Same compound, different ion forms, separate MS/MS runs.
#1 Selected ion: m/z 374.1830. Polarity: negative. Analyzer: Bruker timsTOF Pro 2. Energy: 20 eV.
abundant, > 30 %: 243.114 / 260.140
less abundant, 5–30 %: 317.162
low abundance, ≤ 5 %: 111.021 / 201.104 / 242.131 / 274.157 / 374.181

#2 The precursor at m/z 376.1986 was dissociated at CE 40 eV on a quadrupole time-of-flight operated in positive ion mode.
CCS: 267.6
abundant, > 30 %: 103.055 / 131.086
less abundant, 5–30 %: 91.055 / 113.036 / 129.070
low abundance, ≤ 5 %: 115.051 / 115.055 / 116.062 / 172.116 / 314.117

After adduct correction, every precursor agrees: 375.1903 from 374.1830 as [M-H]-; 375.1913 from 376.1986 as [M+H]+.
- Formula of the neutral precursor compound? C18H25N5O4
- What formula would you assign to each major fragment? from the [M+H]+ precursor, 131.086 C10H11+, 129.070 C10H9+, 113.036 C4H5N2O2+, 103.055 C8H7+, 91.055 C7H7+
- 2D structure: CNC(=O)NC(=O)CN(CC(=O)NC(=O)NC)CC1(c2ccccc2)CC1
- Name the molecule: 3-methyl-1-[2-({2-[(methylcarbamoyl)amino]-2-oxoethyl}[(1-phenylcyclopropyl)methyl]amino)acetyl]urea
